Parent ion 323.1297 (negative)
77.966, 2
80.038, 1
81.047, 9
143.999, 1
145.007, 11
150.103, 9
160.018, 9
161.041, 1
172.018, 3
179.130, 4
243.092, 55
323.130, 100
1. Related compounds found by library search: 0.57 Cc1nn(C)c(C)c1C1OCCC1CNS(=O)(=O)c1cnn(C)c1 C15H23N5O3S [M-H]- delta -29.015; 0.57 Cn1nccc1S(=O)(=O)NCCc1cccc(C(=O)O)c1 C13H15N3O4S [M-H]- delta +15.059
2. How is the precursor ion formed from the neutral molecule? [M-H]-
3. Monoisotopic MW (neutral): 324.1368
4. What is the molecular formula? C13H20N6O2S
5. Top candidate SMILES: c1(S(=O)(=O)N2CCC(NCc3cc[nH]n3)CC2)cnn(C)c1
6. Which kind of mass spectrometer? Bruker timsTOF Pro 2
7. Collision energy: 20/40/60 eV combined
8. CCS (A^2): 166.6
